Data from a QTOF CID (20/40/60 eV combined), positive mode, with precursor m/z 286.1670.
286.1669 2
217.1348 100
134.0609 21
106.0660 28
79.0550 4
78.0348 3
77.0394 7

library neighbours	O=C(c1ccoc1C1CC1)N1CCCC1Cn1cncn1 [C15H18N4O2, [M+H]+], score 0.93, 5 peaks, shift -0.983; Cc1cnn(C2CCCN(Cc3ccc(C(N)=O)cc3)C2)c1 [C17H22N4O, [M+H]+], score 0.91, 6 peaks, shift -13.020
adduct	[M+H]+
formula	C15H19N5O
fragments	217.1348 C13H17N2O+; 134.0609 C8H8NO+; 106.0660 C7H8N+
name	3-ethyl-5-[(2S)-2-[(1H-1,2,3-triazol-1-yl)methyl]pyrrolidine-1-carbonyl]pyridine
smiles	CCc1cncc(C(=O)N2CCCC2Cn2ccnn2)c1
